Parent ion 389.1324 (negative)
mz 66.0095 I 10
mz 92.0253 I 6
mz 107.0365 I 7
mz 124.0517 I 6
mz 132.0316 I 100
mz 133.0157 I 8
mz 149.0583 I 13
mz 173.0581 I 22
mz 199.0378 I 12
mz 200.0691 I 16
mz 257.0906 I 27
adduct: [M-H]-
formula: C15H18N8O5
precursor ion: C15H17N8O5-
smiles: CNC(=O)c1cnn(-c2nc(N)c3ncn(C4OC(CO)C(O)C4O)c3n2)c1
name: Regadenoson
instrument: Orbitrap ID-X
collision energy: 60% (normalized)
